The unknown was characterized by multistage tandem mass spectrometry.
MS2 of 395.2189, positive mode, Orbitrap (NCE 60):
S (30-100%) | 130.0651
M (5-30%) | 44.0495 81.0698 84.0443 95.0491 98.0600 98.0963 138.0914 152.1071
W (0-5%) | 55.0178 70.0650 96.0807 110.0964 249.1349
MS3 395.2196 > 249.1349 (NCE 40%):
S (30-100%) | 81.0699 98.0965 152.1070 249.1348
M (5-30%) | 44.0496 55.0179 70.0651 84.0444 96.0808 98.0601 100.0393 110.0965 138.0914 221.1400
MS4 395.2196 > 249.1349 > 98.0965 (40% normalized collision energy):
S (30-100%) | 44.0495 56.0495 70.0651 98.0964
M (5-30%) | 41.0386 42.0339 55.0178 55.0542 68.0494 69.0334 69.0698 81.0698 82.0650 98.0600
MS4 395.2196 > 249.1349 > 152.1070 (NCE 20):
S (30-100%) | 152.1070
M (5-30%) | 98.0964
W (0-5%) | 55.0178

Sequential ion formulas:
C21H27N6O2+ -(C9H10N2)-> C12H17N4O2+ -(C6H5N3O2)-> C6H12N+
C21H27N6O2+ -(C9H10N2)-> C12H17N4O2+ -(C3H3N3O)-> C9H14NO+
Q: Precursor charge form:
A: [M+H]+
Q: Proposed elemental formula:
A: C21H26N6O2
Q: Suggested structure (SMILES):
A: O=C(CCC(=O)N1CCC(c2ccccc2)=N1)N1CCCC(Cn2ccnn2)C1
